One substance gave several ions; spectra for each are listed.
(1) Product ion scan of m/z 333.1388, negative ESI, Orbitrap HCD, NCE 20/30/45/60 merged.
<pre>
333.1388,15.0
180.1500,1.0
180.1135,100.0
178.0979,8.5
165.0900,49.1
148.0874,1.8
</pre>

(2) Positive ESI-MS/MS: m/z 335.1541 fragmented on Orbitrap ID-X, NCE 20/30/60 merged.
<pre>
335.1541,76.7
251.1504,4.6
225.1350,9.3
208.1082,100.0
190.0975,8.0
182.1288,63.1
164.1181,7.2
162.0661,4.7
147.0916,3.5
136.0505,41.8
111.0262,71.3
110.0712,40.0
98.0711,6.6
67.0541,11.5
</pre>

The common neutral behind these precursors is 334.1461 from 333.1388 as [M-H]-; 334.1468 from 335.1541 as [M+H]+.
{"formula": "C16H22N4O2S", "fragments": "from the [M+H]+ precursor, 208.1082 C10H14N3O2+, 182.1288 C9H16N3O+, 136.0505 C6H6N3O+, 111.0262 C6H7S+, 110.0712 C5H8N3+", "smiles": "c1c(C2CCCOC2)nn(C)c1NC(=O)NC(C)c1cccs1"}
